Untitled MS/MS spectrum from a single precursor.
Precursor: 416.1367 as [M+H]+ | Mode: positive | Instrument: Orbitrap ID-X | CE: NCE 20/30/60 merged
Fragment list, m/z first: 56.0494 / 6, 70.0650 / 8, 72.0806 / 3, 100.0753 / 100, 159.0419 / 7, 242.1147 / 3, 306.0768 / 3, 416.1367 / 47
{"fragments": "159.0419 C8H5N3O+; 100.0753 C5H10NO+; 70.0650 C4H8N+; 56.0494 C3H6N+", "formula": "C21H22ClN3O4", "rdbe": "12", "smiles": "C1CN(Cc2noc3ccc(NC(=O)C(C)Oc4ccccc4Cl)cc23)CCO1"}
